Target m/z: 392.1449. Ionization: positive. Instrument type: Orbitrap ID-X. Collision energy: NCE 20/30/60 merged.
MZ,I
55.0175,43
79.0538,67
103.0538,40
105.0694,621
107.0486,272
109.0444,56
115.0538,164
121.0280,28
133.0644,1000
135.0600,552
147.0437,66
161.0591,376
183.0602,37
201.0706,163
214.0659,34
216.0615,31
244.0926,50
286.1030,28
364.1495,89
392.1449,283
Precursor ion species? [M+H-H2O]+. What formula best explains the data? C24H21F2NO3. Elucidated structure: c1cc(C(O)CCC2C(=O)N(c3ccc(F)cc3)C2c2ccc(O)cc2)ccc1F. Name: 1-(4-Fluorophenyl)-3-(3-(4-fluorophenyl)-3-hydroxypropyl)-4-(4-hydroxyphenyl)azetidin-2-one.
